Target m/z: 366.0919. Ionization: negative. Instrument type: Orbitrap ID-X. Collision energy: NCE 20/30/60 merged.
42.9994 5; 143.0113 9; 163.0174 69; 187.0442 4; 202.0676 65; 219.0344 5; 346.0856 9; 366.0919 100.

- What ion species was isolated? [M-H]-
- Formula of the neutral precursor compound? C17H14BF4NO3
- Anyone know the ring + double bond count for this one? 10
- Based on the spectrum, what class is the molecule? Benzenoids > Benzene and substituted derivatives > Trifluoromethylbenzenes
- Functional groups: amide; benzene ring; trifluoromethyl; aryl fluoride
- State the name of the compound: Acoziborole
- Deduced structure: c1c(NC(=O)c2ccc(F)cc2C(F)(F)F)ccc2c1B(O)OC2(C)C
